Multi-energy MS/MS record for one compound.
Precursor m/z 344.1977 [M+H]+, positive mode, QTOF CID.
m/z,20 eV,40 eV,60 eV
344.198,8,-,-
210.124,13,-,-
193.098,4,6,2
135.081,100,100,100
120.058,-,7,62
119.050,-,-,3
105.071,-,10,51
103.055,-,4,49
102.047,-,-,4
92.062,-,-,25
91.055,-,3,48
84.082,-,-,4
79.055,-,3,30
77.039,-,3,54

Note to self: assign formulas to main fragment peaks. 210.124 C10H16N3O2+, 135.081 C9H11O+, 120.058 C6H6N3+, 105.071 C8H9+, 103.055 C8H7+, 92.062 C7H8+, 91.055 C7H7+, 79.055 C6H7+. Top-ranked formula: C19H25N3O3. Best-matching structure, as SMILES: COc1cc(CNC(=O)c2c(C)nc(C(C)(C)C)[nH]c2=O)ccc1C.
